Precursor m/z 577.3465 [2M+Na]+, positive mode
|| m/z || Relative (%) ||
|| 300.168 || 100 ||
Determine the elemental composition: C15H23N3O2. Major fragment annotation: 300.168 C15H23N3NaO2+. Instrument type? Bruker timsTOF Pro 2. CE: 20/40/60 eV combined. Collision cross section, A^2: 237.8.
